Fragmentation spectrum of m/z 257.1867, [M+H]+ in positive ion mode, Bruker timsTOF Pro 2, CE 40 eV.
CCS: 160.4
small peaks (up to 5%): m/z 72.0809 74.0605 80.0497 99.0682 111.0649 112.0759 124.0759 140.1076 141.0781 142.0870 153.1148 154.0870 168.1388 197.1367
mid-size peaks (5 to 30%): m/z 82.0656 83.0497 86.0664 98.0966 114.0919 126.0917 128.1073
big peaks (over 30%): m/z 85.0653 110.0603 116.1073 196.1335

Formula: C13H24N2O3
Rdbe: 3
Smiles: CCC1CN(C(=O)C2(OC)CCNCC2)CCO1
